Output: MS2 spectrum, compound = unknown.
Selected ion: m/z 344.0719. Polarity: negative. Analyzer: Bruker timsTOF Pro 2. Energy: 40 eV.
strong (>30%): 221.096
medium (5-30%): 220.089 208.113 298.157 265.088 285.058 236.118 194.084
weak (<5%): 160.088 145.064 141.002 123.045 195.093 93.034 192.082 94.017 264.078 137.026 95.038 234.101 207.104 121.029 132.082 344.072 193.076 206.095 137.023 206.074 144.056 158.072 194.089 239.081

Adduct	[M-H]-
Formula	C16H15N3O4S
Smiles	Cc1c2ccc(NS(=O)(=O)c3ccc(C(=O)O)cc3)cc2nn1C
